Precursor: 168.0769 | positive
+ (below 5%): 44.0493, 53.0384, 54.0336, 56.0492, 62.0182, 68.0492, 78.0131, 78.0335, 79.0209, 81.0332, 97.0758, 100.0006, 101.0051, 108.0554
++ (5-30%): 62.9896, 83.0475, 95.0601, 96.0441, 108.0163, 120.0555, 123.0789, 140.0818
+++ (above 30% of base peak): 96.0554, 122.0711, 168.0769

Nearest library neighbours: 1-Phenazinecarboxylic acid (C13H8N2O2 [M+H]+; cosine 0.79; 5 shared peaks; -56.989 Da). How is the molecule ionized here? [M+H]+. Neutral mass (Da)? 167.0695. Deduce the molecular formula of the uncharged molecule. C7H9N3O2. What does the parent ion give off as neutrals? CO (carbon monoxide) to 140.0818, CH2O2 (formic acid (or H2O + CO)) to 122.0711. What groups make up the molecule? carboxylic acid. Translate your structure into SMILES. O=C(O)C1CCCc2ncnn21. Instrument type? Orbitrap ID-X. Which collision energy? NCE 45%.
